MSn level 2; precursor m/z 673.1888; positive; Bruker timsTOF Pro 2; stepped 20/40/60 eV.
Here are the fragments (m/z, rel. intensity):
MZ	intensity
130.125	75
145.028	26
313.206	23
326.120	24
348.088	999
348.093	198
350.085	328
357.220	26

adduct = [2M+Na]+
formula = C15H19NO5S
fragments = 348.088 C15H19NNaO5S+
smiles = O=C(NC(C(=O)O)C1CCCOC1)c1cc2c(s1)CCOC2
